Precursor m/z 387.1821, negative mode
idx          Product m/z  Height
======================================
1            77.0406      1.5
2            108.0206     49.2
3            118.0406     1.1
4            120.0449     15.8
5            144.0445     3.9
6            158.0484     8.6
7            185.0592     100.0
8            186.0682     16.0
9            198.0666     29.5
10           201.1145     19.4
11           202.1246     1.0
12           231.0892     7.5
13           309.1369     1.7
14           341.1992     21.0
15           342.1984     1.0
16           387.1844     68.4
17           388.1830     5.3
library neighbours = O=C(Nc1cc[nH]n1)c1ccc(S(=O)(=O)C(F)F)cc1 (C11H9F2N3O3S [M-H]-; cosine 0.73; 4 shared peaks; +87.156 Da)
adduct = [M-H]-
candidate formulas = C23H24N4O2 (-1.4 ppm), C17H29ClN4O4 (+4.2 ppm), C12H30Cl2N8O2 (+6.4 ppm), C16H33ClO8 (+7.7 ppm); 86 CHNOPSFCl formulas within 10 ppm
formula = C23H24N4O2
fragments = 201.1145 C11H13N4-, 198.0666 C11H8N3O-, 108.0206 C4H2N3O-
smiles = O=C(Nc1cnn(CC2CCCCN2C(=O)c2ccccc2)c1)c1ccccc1
instrument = Bruker timsTOF Pro 2
collision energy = 40 eV
ccs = 198.3
